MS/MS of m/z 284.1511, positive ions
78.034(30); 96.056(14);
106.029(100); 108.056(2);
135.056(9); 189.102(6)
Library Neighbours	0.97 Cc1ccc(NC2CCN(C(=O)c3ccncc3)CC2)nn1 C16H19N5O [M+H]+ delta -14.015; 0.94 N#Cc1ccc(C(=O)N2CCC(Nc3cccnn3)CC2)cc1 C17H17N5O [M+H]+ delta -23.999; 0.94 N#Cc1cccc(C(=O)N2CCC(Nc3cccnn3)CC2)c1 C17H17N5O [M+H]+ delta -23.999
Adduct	[M+H]+
Formula	C15H17N5O
Precursor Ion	C15H18N5O+
Fragments	189.102 C11H13N2O+; 135.056 C7H7N2O+; 106.029 C6H4NO+; 96.056 C4H6N3+; 78.034 C5H4N+
Smiles	O=C(c1ccncc1)N1CCC(Nc2cccnn2)CC1
Name	N-[1-(pyridine-4-carbonyl)piperidin-4-yl]pyridazin-3-amine
Instrument	Bruker timsTOF Pro 2
Collision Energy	40 eV
Ccs	166.6
